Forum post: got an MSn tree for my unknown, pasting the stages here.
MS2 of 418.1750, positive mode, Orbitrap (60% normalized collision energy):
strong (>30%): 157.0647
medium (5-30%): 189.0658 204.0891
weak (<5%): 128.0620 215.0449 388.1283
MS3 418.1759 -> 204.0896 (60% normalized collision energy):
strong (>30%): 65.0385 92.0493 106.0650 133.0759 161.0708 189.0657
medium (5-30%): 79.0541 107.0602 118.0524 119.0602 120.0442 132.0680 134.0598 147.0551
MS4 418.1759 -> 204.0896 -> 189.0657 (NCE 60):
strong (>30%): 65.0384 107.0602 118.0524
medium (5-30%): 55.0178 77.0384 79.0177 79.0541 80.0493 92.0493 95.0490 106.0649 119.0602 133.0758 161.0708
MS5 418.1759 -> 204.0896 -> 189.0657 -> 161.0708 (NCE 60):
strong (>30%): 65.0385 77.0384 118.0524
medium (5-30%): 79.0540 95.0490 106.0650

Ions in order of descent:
C24H24N3O4+ -(C13H12NO2)-> C11H12N2O2+ -(CH3)-> C10H9N2O2+ -(CO)-> C9H9N2O+
1. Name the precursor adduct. [M+H]+
2. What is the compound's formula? C24H23N3O4
3. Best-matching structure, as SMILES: COc1ccc(OC)c(-c2cc(C(=O)NCc3ccc(-c4ccoc4)cc3)n(C)n2)c1
